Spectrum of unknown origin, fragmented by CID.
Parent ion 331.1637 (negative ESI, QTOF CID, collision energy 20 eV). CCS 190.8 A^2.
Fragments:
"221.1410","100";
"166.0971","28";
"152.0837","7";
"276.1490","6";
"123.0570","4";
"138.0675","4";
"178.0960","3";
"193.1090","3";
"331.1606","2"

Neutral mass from [M-H]-: 331.1637 + 1.0073 = 332.1710 Da.
Of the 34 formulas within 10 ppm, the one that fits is C14H20N8O2 (+0.2 ppm, RDBE 9).
Reading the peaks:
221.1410 C11H17N4O-, loss of C3H2N4O
193.1090 C9H13N4O-, loss of C5H6N4O
166.0971 C8H12N3O-, loss of C6H7N5O
152.0837 C7H10N3O-, loss of C7H9N5O
138.0675 C6H8N3O-, loss of C8H11N5O
123.0570 C6H7N2O-, loss of C8H12N6O
Solution: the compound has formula C14H20N8O2 and SMILES CCOc1cc(C)nc(N2CCN(C(=O)Cn3cnnn3)CC2)n1.
